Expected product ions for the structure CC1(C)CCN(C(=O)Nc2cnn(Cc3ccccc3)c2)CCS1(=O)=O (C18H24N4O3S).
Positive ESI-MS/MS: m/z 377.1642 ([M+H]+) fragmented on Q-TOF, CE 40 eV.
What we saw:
91.055/100
104.017/6
122.028/17
178.090/5
200.082/4
